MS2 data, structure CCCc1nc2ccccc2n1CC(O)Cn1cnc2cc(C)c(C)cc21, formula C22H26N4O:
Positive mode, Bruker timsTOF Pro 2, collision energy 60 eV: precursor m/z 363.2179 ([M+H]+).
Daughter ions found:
Medium [5–30 %]	203.1190 [C12H15N2O+] 185.1083 [C12H13N2+] 175.1242 [C11H15N2+] 173.1086 [C11H13N2+] 171.0921 [C11H11N2+] 169.0768 [C11H9N2+] 161.1079 [C10H13N2+] 158.0839 [C10H10N2+] 157.0770 [C10H9N2+] 147.0918 [C9H11N2+] 144.0690 [C9H8N2+] 119.0610 [C7H7N2+] 105.0705
Large [> 30 %]	159.0924 [C10H11N2+] 146.0844 [C9H10N2+] 145.0769 [C9H9N2+] 131.0611 [C8H7N2+]
CCS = 186.7
